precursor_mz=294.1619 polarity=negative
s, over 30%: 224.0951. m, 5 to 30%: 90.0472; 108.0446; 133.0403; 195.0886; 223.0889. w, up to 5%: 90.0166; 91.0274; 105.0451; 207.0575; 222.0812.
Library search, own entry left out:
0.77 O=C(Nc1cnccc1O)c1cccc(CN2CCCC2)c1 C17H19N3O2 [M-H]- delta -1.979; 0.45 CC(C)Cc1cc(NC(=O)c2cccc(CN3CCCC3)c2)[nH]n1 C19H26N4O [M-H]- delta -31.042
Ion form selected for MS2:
[M-H]-
Based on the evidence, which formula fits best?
C18H21N3O
Can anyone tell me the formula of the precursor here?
C18H20N3O-
What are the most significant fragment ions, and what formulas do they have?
224.0951 C14H12N2O-; 223.0889 C14H11N2O-; 207.0575 C13H7N2O-; 133.0403 C7H5N2O-; 90.0472 C7H6-
SMILES:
Cc1cc(NC(=O)c2cccc(CN3CCCC3)c2)ccn1
MS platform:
Bruker timsTOF Pro 2
Which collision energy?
60 eV
Collision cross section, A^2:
183.4
